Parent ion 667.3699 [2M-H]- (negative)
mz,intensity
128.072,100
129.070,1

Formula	C18H26N2O4
Fragments	128.072 C6H10NO2-
Smiles	CC(C)c1ccccc1OCCNC(=O)N1CCCC(C(=O)O)C1
Name	(3R)-1-({2-[2-(propan-2-yl)phenoxy]ethyl}carbamoyl)piperidine-3-carboxylic acid
Instrument	Bruker timsTOF Pro 2
Collision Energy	60 eV
Ccs	261.1
